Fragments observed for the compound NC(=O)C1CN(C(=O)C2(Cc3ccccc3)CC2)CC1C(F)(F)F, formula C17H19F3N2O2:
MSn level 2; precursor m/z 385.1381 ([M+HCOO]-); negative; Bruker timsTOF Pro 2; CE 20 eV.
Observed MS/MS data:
over 30%	174.092 [C11H12NO-], 279.113 [C17H15N2O2-], 299.120 [C17H16FN2O2-], 319.126 [C17H17F2N2O2-]
5 to 30%	112.020 [C5H3FNO-], 339.132 [C17H18F3N2O2-]
up to 5%	122.024 [C6H4NO2-]
